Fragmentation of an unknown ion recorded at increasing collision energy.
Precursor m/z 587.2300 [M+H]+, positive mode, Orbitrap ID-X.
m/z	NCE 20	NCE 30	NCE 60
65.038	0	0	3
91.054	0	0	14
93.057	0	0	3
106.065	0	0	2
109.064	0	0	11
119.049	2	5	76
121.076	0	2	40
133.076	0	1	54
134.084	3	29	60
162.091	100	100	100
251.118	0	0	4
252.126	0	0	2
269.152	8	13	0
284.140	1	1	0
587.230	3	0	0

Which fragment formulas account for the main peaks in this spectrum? 162.091 C10H12NO+, 134.084 C8H10N2+, 133.076 C8H9N2+, 121.076 C7H9N2+, 119.049 C8H7O+, 109.064 C7H9O+, 91.054 C7H7+. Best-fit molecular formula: C32H34N4O5S. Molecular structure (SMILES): COc1ccc(-c2cccc(C(=O)N(C)C)c2)cc1S(=O)(=O)Nc1cccc(NCCNC(=O)c2cccc(C)c2)c1. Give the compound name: Orexin 2 Receptor Agonist.
